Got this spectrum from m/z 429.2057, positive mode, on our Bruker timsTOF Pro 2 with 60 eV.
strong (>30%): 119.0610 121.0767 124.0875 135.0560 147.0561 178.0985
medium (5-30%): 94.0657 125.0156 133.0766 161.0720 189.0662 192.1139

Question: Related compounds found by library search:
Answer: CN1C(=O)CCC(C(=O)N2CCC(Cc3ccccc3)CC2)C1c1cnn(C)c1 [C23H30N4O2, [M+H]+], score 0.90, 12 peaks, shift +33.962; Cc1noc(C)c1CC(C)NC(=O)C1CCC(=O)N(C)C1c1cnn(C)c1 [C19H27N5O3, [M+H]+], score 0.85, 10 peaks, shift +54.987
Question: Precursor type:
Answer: [M+H]+
Question: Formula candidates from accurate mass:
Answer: C20H29F5O4 (-0.4 ppm), C23H29ClN4O2 (+1.2 ppm), C23H37ClOS2 (+2.3 ppm), C18H27ClF2N8 (-7.2 ppm); 125 CHNOPSFCl formulas within 10 ppm
Question: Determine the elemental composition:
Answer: C23H29ClN4O2
Question: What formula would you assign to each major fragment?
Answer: 192.1139 C10H14N3O+; 147.0561 C8H7N2O+; 135.0560 C7H7N2O+; 133.0766 C8H9N2+; 125.0156 C7H6Cl+; 124.0875 C6H10N3+; 121.0767 C7H9N2+; 119.0610 C7H7N2+
Question: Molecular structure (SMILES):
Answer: Cn1cc(C2C(C(=O)NCC3(c4cccc(Cl)c4)CCCC3)CCC(=O)N2C)cn1
